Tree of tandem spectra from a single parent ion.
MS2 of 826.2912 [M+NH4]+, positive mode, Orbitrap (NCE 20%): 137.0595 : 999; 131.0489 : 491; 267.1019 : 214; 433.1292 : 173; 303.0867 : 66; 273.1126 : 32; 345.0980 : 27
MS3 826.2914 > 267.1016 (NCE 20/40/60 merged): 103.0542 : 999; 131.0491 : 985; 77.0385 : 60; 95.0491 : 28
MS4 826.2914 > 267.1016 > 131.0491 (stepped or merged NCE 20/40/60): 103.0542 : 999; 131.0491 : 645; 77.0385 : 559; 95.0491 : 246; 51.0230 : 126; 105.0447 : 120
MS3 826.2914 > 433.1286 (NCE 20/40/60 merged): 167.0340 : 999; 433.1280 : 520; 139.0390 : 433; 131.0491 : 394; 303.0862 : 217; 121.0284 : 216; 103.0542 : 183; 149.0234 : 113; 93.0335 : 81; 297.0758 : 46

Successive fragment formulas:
C41H48NO17+ -(C24H33NO14)-> C17H15O3+ -(C8H8O2)-> C9H7O+
C41H48NO17+ -(C16H27NO10)-> C25H21O7+
Formula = C41H44O17
Smiles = O=C(C=Cc1ccccc1)OCC=C1C(OC2OC(CO)C(O)C(O)C2O)OC=C(C(=O)OCCc2ccc(O)c(O)c2)C1CC(=O)OCCc1ccc(O)c(O)c1
